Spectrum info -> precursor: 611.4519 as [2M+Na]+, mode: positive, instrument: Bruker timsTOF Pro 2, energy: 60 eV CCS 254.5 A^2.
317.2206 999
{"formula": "C17H30N2O2", "rdbe": "4"}
